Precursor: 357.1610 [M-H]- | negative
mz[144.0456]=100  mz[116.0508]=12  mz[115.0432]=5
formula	C23H22N2O2
smiles	O=C(c1cc2ccccc2c(=O)[nH]1)N1CC(c2ccccc2)C2CCCC21
instrument	Bruker timsTOF Pro 2
collision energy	60 eV
ccs	192.8
